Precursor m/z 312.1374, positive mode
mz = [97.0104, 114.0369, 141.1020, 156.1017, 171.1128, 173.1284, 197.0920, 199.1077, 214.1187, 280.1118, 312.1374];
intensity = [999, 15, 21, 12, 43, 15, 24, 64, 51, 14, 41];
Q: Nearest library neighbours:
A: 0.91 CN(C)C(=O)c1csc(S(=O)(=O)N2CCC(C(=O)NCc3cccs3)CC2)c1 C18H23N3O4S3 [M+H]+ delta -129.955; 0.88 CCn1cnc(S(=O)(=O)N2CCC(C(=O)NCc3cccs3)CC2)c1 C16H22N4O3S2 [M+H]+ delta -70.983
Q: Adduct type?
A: [M+H]+
Q: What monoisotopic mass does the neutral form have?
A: 311.1304
Q: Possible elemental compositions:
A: C13H23ClFNO4 (+0.5 ppm), C14H21N3O3S (-0.8 ppm), C12H23FNO5P (+1.1 ppm); 17 CHNOPSFCl formulas within 5 ppm
Q: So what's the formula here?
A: C14H21N3O3S
Q: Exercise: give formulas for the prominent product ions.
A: 214.1187 C9H16N3O3+, 199.1077 C9H15N2O3+, 97.0104 C5H5S+
Q: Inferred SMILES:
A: COC(=O)N1CCC(CNC(=O)NCc2cccs2)CC1
Q: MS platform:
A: Orbitrap ID-X
Q: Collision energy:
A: NCE 15%
